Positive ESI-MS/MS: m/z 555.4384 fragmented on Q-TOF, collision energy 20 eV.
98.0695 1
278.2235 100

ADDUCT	[2M+H]+
FORMULA	C16H27N3O
FRAGMENTS	278.2235 C16H28N3O+
SMILES	CC(C)(C)C1CCC(CC(=O)NCc2ncc[nH]2)CC1
